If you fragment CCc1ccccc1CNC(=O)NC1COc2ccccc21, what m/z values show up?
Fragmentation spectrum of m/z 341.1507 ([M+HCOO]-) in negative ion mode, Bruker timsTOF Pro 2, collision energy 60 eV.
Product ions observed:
 Product m/z        Abund   assignment
--------------------------------------
     93.0348          100       C6H5O-
    107.0500           92       C7H7O-
    118.0298            7      C7H4NO-
    119.0481            4
    132.0466            2      C8H6NO-
    134.0561            3
    134.0610           14      C8H8NO-
Ion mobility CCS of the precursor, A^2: 185.9
